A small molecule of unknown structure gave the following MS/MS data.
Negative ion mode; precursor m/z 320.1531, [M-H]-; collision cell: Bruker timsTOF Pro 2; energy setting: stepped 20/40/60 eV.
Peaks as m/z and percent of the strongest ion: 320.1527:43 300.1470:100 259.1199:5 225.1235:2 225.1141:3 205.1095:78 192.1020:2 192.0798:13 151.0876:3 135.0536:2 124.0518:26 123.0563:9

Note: [M-H]- assumed; M = 320.1531 + 1.0073 = 321.1604 Da.
Exam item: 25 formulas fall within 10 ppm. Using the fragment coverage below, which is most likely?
C15H20FN5O2 +0.9 ppm, 100%
C10H23F4N5S -2.0 ppm, 95%
C13H25FN3O3P -4.3 ppm, 99%
C14H25ClFN3O2 -4.8 ppm, 98%
C13H19F4N5 +8.5 ppm, 99%
No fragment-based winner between C15H20FN5O2 and C13H19F4N5; C15H20FN5O2 is assigned (+0.9 ppm, RDBE 8).
Main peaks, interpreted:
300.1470 C15H18N5O2-, loss of hydrogen fluoride (FH)
259.1199 C13H15N4O2-, loss of C2H4FN
205.1095 C10H13N4O-, loss of C5H6FNO
192.0798 C9H10N3O2-, loss of C6H9FN2
151.0876 C8H11N2O-, loss of C7H8FN3O
124.0518 C5H6N3O-, loss of C10H13FN2O
123.0563 C6H7N2O-, loss of C9H12FN3O
Substructure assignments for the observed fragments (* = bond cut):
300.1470 *C1CC(CNC(=O)Cn2cccn2)N(Cc2cc(C)no2)C1
205.1095 *C1CC(CNC(=O)Cn2cccn2)N(*)C1
124.0518 *NC(=O)Cn1cccn1
123.0563 *CN(*)Cc1cc(C)no1
Candidate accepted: Cc1cc(CN2CC(F)CC2CNC(=O)Cn2cccn2)on1, C15H20FN5O2.
